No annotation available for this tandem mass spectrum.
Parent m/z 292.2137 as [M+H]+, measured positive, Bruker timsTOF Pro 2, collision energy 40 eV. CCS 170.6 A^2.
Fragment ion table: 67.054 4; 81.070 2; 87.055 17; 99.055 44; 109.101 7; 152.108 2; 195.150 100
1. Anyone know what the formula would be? C15H25N5O
2. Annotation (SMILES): C1CCC2CCN(C(=O)NCCn3cnnc3CC)C2C1
3. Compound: N-[2-(3-ethyl-4H-1,2,4-triazol-4-yl)ethyl]-octahydro-1H-indole-1-carboxamide
